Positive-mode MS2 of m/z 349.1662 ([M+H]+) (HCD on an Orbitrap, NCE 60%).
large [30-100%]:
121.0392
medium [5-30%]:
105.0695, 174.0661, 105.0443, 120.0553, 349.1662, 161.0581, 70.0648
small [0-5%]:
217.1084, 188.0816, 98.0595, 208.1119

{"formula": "C20H20N4O2", "groups": "amide; benzene ring; pyridine; pyrrolidine", "name": "2-(2-METHYLPHENYL)-1-{3-[3-(PYRIDIN-4-YL)-1,2,4-OXADIAZOL-5-YL]PYRROLIDIN-1-YL}ETHAN-1-ONE", "smiles": "Cc1ccccc1CC(=O)N1CCC(c2nc(-c3ccncc3)no2)C1"}
